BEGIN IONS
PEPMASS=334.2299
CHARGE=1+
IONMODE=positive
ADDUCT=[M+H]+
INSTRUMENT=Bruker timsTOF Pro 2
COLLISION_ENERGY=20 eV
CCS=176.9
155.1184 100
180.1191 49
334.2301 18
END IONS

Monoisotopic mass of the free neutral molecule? 333.2216. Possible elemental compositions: C16H29F2N3O2 (-0.5 ppm), C21H32ClN (+0.9 ppm), C19H28FN3O (+2.9 ppm), C14H28F5N3 (+6.9 ppm), C16H32FN3OS (-7.2 ppm); 14 CHNOPSFCl formulas within 10 ppm. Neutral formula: C19H28FN3O. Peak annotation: 180.1191 C11H15FN+, 155.1184 C8H15N2O+. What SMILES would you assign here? N1CCC(C)(CNC(=O)N(CCc2ccc(F)cc2)C2CC2)CC1.
